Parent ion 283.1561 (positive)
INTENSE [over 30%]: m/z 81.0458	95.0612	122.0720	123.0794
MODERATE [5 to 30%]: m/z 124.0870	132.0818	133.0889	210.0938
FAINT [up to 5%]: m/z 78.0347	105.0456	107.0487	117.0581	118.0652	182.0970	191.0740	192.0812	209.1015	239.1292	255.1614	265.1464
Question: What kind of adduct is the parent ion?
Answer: [M+H]+
Question: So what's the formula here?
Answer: C16H18N4O
Question: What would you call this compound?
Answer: N,4-dimethyl-6-(7-methyl-2,3-dihydro-1H-indole-1-carbonyl)pyrimidin-2-amine
Question: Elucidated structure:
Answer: CNc1nc(C)cc(C(=O)N2CCc3cccc(C)c32)n1
Question: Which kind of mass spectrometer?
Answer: Bruker timsTOF Pro 2
Question: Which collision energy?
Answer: 40 eV
Question: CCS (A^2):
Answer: 170.6
